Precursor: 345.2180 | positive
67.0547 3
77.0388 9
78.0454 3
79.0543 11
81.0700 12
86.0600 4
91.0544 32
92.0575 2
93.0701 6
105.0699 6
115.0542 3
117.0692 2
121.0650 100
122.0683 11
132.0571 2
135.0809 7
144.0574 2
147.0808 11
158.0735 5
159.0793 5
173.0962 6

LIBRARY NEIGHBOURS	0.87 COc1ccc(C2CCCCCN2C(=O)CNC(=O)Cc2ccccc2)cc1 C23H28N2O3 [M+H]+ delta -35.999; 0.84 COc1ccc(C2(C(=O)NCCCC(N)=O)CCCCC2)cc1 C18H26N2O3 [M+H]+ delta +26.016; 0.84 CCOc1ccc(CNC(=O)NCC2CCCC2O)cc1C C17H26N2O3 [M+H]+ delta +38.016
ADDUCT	[M+H]+
FORMULA	C20H28N2O3
PRECURSOR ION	C20H29N2O3+
FRAGMENTS	147.0808 C10H11O+; 121.0650 C8H9O+; 91.0544 C7H7+; 81.0700 C6H9+; 79.0543 C6H7+
SMILES	COc1cccc(CC2(C(=O)NCCCC(N)=O)CC3CCC2C3)c1
INSTRUMENT	Bruker timsTOF Pro 2
COLLISION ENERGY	60 eV
CCS	181.8
